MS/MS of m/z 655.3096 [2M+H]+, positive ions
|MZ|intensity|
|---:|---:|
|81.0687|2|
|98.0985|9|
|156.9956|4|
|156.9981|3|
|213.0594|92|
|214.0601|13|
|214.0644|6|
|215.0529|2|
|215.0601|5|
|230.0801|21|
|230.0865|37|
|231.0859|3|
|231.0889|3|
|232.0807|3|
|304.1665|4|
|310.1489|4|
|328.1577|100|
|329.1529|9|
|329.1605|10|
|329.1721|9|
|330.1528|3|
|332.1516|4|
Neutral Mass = 327.1504
Formula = C16H25NO4S
Smiles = CC(C)COc1ccc(S(=O)(=O)NC2CCC(CO)C2)cc1
Instrument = Bruker timsTOF Pro 2
Collision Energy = 40 eV
